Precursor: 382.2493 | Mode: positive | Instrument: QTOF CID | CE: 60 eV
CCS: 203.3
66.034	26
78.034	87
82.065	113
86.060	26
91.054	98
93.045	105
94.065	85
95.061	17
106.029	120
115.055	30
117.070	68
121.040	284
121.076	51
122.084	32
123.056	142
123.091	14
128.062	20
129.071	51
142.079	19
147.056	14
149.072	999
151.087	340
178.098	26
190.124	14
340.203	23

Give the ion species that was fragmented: [M+H]+
Neutral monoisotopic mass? 381.2416
Which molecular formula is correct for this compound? C23H31N3O2
Top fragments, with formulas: 151.087 C8H11N2O+, 149.072 C8H9N2O+, 121.040 C6H5N2O+, 106.029 C6H4NO+, 82.065 C5H8N+
Structural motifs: amide, alcohol, benzene ring, pyridine, piperidine
Annotation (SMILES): CCN(c1ccc(C(=O)N2CCC(c3ccccc3)C(CO)C2)cn1)C(C)C
Which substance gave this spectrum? [(3R,4R)-1-{6-[ethyl(propan-2-yl)amino]pyridine-3-carbonyl}-4-phenylpiperidin-3-yl]methanol
